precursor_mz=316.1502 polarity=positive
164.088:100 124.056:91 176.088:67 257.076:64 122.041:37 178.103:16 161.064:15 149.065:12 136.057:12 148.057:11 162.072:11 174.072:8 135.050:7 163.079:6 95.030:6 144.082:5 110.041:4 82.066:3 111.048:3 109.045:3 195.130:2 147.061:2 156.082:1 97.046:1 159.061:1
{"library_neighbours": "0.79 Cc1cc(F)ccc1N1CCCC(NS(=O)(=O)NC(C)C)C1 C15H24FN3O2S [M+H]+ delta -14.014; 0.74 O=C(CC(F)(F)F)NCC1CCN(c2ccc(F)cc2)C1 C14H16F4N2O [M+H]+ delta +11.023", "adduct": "[M+H]+", "formula": "C14H22FN3O2S", "fragments": "257.076 C11H14FN2O2S+, 176.088 C11H11FN+, 164.088 C10H11FN+, 124.056 C7H7FN+, 122.041 C7H5FN+", "smiles": "CCCNS(=O)(=O)NCC1CCN(c2ccc(F)cc2)C1", "name": "({[1-(4-fluorophenyl)pyrrolidin-3-yl]methyl}sulfamoyl)(propyl)amine", "instrument": "Bruker timsTOF Pro 2", "collision_energy": "40 eV", "ccs": "174.1"}
